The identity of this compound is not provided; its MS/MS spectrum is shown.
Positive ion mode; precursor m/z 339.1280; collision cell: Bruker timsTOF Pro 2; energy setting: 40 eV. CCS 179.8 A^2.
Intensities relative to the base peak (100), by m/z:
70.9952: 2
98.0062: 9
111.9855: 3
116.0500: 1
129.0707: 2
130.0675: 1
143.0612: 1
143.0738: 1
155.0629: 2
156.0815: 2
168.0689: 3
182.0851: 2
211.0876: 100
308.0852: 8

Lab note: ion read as [M+H]+, so M = 339.1280 - 1.0073 = 338.1207 Da.
At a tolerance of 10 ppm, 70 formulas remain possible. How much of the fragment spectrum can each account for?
C15H19FN4O2S -1.6 ppm, 100%
C18H18N4OS +1.7 ppm, 100%
C15H16F2N4O3 +5.0 ppm, 100%
In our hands C18H18N4OS and C15H16F2N4O3 covered the product ions equally; we went with C18H18N4OS (+1.7 ppm, RDBE 12).
Peak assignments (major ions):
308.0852 C17H14N3OS+, loss of methylamine (CH5N)
211.0876 C13H11N2O+, loss of C5H8N2S
98.0062 C4H4NS+, loss of C14H15N3O
Likely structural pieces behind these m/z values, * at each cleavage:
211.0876 *C(=O)c1cc(C2CC2)nn1-c1ccccc1
98.0062 *Cc1cscn1
Thus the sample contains 3-cyclopropyl-N-methyl-1-phenyl-N-[(1,3-thiazol-4-yl)methyl]-1H-pyrazole-5-carboxamide (C18H18N4OS), drawn as CN(Cc1cscn1)C(=O)c1cc(C2CC2)nn1-c1ccccc1.
